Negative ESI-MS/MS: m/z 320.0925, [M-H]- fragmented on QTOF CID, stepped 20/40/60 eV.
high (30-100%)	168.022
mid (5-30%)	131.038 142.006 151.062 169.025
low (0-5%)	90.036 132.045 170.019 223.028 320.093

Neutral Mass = 321.0993
Precursor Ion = C14H15ClN5O2-
Fragments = 168.022 C8H7ClNO-, 151.062 C6H7N4O-, 142.006 C6H5ClNO-
Formula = C14H16ClN5O2
Rdbe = 9
Groups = amide, benzene ring, aryl chloride
Smiles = CC(C)c1nnnn1CC(=O)N1CCOc2c(Cl)cccc21
Name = 1-(8-chloro-3,4-dihydro-2H-1,4-benzoxazin-4-yl)-2-[5-(propan-2-yl)-1H-1,2,3,4-tetrazol-1-yl]ethan-1-one
